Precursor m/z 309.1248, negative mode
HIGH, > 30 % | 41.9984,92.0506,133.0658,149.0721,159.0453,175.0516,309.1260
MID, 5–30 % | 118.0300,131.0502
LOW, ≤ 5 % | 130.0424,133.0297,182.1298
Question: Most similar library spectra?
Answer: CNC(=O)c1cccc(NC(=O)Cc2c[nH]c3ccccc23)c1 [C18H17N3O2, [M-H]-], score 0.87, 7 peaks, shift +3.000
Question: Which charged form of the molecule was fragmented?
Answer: [M-H]-
Question: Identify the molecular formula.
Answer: C18H18N2O3
Question: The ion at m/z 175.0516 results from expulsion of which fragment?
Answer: C9H10O
Question: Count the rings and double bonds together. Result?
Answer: 11
Question: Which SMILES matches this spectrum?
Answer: CNC(=O)c1cccc(NC(=O)C2CCOc3ccccc32)c1
Question: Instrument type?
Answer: Orbitrap ID-X, MSn scans merged into one pseudo-MS2
Question: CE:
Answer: NCE 20/30/40/45/60 merged
